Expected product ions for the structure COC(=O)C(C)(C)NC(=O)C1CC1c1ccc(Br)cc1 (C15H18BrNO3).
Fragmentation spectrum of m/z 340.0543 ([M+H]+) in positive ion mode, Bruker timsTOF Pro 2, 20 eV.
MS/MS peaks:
Medium (5 to 30%): 340.056 / 308.029 / 222.976 / 118.087. Strong (over 30%): 280.034 / 144.058.
Collision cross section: 177.0
